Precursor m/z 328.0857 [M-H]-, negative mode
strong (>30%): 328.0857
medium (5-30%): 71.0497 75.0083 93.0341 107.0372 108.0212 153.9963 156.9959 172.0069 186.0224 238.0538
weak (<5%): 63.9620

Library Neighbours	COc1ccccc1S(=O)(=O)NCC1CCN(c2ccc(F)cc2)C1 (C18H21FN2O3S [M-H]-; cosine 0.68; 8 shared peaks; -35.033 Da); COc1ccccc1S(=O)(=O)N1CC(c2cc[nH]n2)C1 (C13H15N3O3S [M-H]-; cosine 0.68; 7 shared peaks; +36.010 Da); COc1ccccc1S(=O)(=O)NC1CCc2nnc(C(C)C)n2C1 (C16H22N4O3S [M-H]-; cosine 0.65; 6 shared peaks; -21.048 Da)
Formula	C14H19NO6S
Groups	carboxylic acid; methoxy; sulfonamide; benzene ring; piperidine
Smiles	COc1ccccc1S(=O)(=O)N1CCC(OCC(=O)O)CC1
Instrument	Orbitrap ID-X
Collision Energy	stepped or merged NCE 20/45/60
